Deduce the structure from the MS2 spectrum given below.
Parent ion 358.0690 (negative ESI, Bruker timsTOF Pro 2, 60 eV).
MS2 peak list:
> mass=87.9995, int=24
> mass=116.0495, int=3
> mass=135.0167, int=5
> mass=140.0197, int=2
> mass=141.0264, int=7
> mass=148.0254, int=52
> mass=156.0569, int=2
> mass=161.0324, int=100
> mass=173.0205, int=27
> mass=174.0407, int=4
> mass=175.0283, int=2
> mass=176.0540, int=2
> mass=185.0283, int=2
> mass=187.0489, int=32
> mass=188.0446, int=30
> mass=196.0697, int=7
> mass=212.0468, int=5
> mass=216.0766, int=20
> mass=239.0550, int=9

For [M-H]- the neutral molecule weighs 358.0690 + 1.0073 = 359.0763.
Mass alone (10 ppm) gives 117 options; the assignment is C14H13ClF3N5O, error +0.6 ppm, RDBE 9.
Fragment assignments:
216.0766 C9H9F3N3-, loss of C5H3ClN2O
196.0697 C9H8F2N3-, loss of C5H4ClFN2O
188.0446 C7H5F3N3-, loss of C7H7ClN2O
187.0489 C8H6F3N2-, loss of C6H6ClN3O
161.0324 C6H4F3N2-, loss of C8H8ClN3O
The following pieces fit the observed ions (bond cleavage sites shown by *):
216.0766 *N1CCCC(c2ncc(C(F)(F)F)[nH]2)C1
Note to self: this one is O=C(c1ncncc1Cl)N1CCCC(c2ncc(C(F)(F)F)[nH]2)C1, C14H13ClF3N5O.
